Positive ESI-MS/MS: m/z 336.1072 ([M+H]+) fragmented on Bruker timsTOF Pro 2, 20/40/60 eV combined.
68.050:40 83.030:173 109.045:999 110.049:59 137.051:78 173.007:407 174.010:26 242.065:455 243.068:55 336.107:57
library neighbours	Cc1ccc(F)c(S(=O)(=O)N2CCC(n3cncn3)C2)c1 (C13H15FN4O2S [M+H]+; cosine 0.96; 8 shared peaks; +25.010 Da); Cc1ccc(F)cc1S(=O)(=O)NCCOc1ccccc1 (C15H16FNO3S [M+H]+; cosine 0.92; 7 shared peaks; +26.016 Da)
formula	C17H18FNO3S
fragments	242.065 C11H13FNO2S+; 173.007 C7H6FO2S+; 109.045 C7H6F+
smiles	Cc1ccc(S(=O)(=O)N2CCC(Oc3ccccc3)C2)cc1F
name	(3S)-1-(3-fluoro-4-methylbenzenesulfonyl)-3-phenoxypyrrolidine
